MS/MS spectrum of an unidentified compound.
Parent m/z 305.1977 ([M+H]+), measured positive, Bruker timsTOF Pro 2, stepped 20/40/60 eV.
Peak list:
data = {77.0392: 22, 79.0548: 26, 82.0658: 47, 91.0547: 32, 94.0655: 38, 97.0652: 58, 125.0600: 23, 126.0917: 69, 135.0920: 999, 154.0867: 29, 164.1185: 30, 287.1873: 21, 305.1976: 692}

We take [M+H]+, so the intact neutral weighs 305.1977 - 1.0073 = 304.1904 Da.
12 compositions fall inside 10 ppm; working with C16H24N4O2 (+1.6 ppm; RDBE 7).
Sub-formulas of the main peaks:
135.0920 C8H11N2+, loss of C8H14N2O2
126.0917 C7H12NO+, loss of C9H13N3O
97.0652 C6H9O+, loss of C10H16N4O
94.0655 C6H8N+, loss of C10H17N3O2
82.0658 C5H8N+, loss of C11H17N3O2
Verdict: Cn1nc(CNC(=O)C23CNCC2CCOC3)cc1C1CC1 (formula C16H24N4O2).
